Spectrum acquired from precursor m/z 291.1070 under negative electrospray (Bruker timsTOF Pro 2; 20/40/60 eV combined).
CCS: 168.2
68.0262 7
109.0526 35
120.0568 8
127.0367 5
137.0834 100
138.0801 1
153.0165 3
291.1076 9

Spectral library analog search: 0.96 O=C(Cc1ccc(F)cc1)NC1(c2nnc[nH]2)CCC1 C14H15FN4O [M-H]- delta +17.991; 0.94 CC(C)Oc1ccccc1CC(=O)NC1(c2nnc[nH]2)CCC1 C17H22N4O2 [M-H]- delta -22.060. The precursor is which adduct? [M-H]-. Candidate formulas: C14H14F2N4O (+2.4 ppm), C12H20O8 (-5.3 ppm), C13H18F2O5 (+7.0 ppm); 31 CHNOPSFCl formulas within 10 ppm. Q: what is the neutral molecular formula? C14H14F2N4O. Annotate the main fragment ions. 137.0834 C6H9N4-, 127.0367 C7H5F2-, 120.0568 C6H6N3-, 68.0262 C2H2N3-. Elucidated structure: O=C(Cc1cccc(F)c1F)NC1(c2nnc[nH]2)CCC1.
